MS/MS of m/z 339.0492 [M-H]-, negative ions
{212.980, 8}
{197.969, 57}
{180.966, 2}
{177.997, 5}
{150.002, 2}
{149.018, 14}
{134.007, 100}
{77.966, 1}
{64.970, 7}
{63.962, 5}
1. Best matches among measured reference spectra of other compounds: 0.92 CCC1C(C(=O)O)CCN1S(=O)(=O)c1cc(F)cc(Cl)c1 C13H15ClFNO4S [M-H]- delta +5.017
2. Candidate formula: C14H16N2O4S2
3. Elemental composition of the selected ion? C14H15N2O4S2-
4. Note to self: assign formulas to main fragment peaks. 212.980 C7H5N2O2S2-, 197.969 C7H4NO2S2-, 134.007 C7H4NS-, 64.970 HO2S-, 63.962 O2S-
5. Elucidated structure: CCC1C(C(=O)O)CCN1S(=O)(=O)c1cnc2ccsc2c1
6. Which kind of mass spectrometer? Orbitrap ID-X
7. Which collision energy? NCE 60
